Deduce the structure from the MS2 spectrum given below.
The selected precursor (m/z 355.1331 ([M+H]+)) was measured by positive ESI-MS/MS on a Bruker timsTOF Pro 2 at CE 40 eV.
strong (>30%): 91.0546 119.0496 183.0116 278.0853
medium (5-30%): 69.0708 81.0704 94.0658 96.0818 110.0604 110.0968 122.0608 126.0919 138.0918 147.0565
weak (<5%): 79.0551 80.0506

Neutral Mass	354.1249
Precursor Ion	C16H23N2O5S+
Fragments	278.0853 C14H16NO3S+, 183.0116 C8H7O3S+, 119.0496 C8H7O+, 96.0818 C6H10N+, 91.0546 C7H7+
Diagnostic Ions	91.0546 = benzyl/tropylium
Formula	C16H22N2O5S
Rdbe	7
Groups	amide; alcohol; sulfonamide; benzene ring; piperidine
Smiles	C(C(=O)NC)C1(O)CCCN(S(=O)(=O)c2ccc3c(c2)COC3)C1
